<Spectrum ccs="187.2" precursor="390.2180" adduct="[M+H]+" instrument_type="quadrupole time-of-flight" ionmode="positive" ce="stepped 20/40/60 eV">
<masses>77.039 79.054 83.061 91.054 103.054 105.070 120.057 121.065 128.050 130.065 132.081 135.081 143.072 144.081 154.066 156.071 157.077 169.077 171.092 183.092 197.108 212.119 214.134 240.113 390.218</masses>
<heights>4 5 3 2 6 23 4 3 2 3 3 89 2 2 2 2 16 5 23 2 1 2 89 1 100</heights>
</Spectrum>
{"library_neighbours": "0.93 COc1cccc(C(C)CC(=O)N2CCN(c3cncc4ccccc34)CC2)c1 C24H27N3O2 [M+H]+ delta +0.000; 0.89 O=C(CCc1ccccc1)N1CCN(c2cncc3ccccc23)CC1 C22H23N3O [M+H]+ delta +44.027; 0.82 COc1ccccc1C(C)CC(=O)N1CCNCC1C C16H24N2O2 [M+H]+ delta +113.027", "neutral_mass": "389.2103", "candidate_formulas": "C24H27N3O2 (+1.0 ppm), C14H33F2N5OS2 (+3.2 ppm), C12H31N5O9 (-3.7 ppm), C21H31N3O2S (-7.6 ppm); 62 CHNOPSFCl formulas within 10 ppm", "formula": "C24H27N3O2", "precursor_ion": "C24H28N3O2+", "fragments": "214.134 C13H16N3+; 171.092 C11H11N2+; 157.077 C10H9N2+; 135.081 C9H11O+; 105.070 C8H9+", "diagnostic_ions": "77.039 = phenyl", "rdbe": "13", "smiles": "CC(CC(=O)N1CCN(c2cncc3ccccc23)CC1)c1ccccc1OC"}
